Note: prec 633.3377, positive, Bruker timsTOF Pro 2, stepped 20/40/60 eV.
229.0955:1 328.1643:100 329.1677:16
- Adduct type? [2M+Na]+
- Predicted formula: C16H23N3O3
- Interpreted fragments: 328.1643 C16H23N3NaO3+
- So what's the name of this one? N-(butan-2-yl)-4-(3-hydroxybenzoyl)piperazine-1-carboxamide
- SMILES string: CCC(C)NC(=O)N1CCN(C(=O)c2cccc(O)c2)CC1
